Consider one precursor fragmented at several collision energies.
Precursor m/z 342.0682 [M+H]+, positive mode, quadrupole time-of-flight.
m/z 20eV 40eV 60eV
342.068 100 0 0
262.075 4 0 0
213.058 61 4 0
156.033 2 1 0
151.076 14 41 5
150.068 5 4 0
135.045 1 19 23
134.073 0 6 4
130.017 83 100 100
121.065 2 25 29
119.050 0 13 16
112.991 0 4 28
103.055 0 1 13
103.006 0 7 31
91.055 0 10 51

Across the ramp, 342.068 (C14H17ClN3O3S+) is the base peak at the low end and 130.017 (C4H5ClN3+) at the high end.
{"fragments": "213.058 C10H13O3S+, 130.017 C4H5ClN3+, 112.991 C4H2ClN2+, 103.055 C8H7+, 91.055 C7H7+", "formula": "C14H16ClN3O3S", "smiles": "COc1cc(C(C)Nc2ncc(Cl)cn2)ccc1S(C)(=O)=O"}
